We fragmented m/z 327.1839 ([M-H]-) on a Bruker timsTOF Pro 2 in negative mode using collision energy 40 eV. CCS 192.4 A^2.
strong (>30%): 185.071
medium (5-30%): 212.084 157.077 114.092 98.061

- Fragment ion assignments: 212.084 C12H10N3O-, 185.071 C11H9N2O-, 157.077 C10H9N2-, 114.092 C6H12NO-, 98.061 C5H8NO-
- Empirical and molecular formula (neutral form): C18H24N4O2
- Note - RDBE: 9
- SMILES: Cc1ccc(-n2cc(NC(=O)N3CCC(C)(O)CC3)cn2)c(C)c1
